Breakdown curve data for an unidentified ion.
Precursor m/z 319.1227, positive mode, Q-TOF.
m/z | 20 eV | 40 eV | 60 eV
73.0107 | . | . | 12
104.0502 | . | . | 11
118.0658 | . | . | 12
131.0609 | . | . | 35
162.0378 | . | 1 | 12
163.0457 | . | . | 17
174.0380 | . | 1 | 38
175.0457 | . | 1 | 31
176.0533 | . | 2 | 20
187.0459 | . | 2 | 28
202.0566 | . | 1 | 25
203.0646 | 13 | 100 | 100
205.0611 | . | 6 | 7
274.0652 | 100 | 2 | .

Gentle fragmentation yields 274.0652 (C13H12N3O2S+) as the main ion, while stronger fragmentation makes 203.0646 (C11H11N2S+) the main ion.
Adduct	[M+H]+
Formula	C15H18N4O2S
Smiles	CCNC(=O)NC(=O)CNc1cccc(-c2nc(C)cs2)c1
